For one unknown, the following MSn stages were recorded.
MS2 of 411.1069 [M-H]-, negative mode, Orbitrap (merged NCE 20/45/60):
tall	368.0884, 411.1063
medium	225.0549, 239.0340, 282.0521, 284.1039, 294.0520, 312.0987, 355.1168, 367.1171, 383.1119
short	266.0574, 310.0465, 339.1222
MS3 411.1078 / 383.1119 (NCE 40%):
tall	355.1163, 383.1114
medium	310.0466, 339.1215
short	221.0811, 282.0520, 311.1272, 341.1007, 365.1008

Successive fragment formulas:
C22H19O8-, minus CO gives C21H19O7-
1. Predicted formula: C22H20O8
2. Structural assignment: CC(C)(O)CCc1ccc(O)c2c(=O)c3c(O)c4c(cc3oc12)OC1OC=CC41O
3. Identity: Austocystin D
4. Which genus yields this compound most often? Aspergillus
